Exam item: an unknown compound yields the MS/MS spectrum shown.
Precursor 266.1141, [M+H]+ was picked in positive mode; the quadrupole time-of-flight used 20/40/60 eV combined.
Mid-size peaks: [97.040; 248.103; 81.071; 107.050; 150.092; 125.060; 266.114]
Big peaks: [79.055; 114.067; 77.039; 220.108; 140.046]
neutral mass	265.1063
precursor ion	C12H16N3O4+
fragments	248.103 C12H14N3O3+, 220.108 C11H14N3O2+, 140.046 C5H6N3O2+, 114.067 C4H8N3O+, 97.040 C4H5N2O+, 81.071 C6H9+, 79.055 C6H7+, 77.039 C6H5+
neutral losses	H2O (water) to 248.103; CH2O2 (formic acid (or H2O + CO)) to 220.108
formula	C12H15N3O4
rdbe	7
groups	carboxylic acid, amide
smiles	O=C(O)C1(C(=O)NC(C)c2ncon2)CC=CCC1
name	1-{[1-(1,2,4-oxadiazol-3-yl)ethyl]carbamoyl}cyclohex-3-ene-1-carboxylic acid
